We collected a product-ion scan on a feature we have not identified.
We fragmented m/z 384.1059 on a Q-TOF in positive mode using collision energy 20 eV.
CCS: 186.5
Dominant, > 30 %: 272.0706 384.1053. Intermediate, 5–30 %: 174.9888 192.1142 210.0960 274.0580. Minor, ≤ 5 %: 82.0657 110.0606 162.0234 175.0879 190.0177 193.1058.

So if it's [M+H]+, the molecule itself is 384.1059 - 1.0073 = 383.0986 Da.
Of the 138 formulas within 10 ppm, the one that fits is C16H21N3O4S2 (+3.3 ppm, RDBE 8).
Explained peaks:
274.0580 C11H16NO3S2+, loss of C5H6N2O
272.0706 C10H14N3O4S+, loss of C6H8S
192.1142 C10H14N3O+, loss of C6H8O3S2
174.9888 C6H7O2S2+, loss of C10H15N3O2
82.0657 C5H8N+, loss of C11H14N2O4S2
Fragment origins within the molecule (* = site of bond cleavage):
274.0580 *C1CCC(CNS(=O)(=O)c2cc(C)c(C)s2)O1
272.0706 *S(=O)(=O)NCC1CCC(c2nc(C3CC3)no2)O1
174.9888 *S(=O)(=O)c1cc(C)c(C)s1
With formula C16H21N3O4S2, the structure that explains the spectrum is Cc1cc(S(=O)(=O)NCC2CCC(c3nc(C4CC4)no3)O2)sc1C.
